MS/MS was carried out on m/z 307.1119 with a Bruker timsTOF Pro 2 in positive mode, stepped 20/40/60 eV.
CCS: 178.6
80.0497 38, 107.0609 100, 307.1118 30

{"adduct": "[M+H]+", "candidate_formulas": "C15H16ClFN4 (-0.4 ppm), C15H18N2O3S (+2.6 ppm), C15H18F4S (-6.2 ppm); 53 CHNOPSFCl formulas within 10 ppm", "formula": "C15H18N2O3S", "precursor_ion": "C15H19N2O3S+", "fragments": "107.0609 C6H7N2+, 80.0497 C5H6N+", "groups": "methoxy; sulfonamide; benzene ring; pyridine", "smiles": "COc1cc(C)c(C)cc1S(=O)(=O)NCc1ccncc1"}
